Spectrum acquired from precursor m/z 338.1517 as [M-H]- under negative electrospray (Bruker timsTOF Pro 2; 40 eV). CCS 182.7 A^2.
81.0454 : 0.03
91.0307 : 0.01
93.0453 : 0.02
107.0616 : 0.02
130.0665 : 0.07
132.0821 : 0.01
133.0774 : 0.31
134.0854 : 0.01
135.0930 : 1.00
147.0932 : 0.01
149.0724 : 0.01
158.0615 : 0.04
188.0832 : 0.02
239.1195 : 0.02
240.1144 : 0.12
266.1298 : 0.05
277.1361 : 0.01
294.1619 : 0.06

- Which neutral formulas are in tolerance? C19H21N3O3 (+2.0 ppm), C14H22ClN7O (+4.5 ppm), C9H19F6N7 (-4.8 ppm); 45 CHNOPSFCl formulas within 10 ppm
- Give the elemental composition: C19H21N3O3
- What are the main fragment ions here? 294.1619 C18H20N3O-, 266.1298 C16H16N3O-, 240.1144 C14H14N3O-, 158.0615 C10H8NO-, 135.0930 C8H11N2-, 133.0774 C8H9N2-, 130.0665 C9H8N-, 81.0454 C4H5N2-
- Functional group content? carboxylic acid; amide; benzene ring; pyrazole
- Deduced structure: CC1CCn2ncc(C(=O)N3CCc4c(cccc4C(=O)O)C3)c2C1
